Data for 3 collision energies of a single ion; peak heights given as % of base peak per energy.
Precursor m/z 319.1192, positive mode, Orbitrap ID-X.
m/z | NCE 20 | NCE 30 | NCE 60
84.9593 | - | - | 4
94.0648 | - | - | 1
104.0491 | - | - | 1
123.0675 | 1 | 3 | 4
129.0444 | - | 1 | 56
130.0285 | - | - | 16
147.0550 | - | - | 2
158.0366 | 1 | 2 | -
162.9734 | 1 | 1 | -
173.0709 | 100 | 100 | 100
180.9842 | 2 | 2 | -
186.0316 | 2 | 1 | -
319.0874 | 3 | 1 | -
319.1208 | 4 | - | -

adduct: [M+H]+
formula: C18H14N4O2
smiles: c1cccc2c(=O)n(CCn3cnc4ccccc4c3=O)cnc12
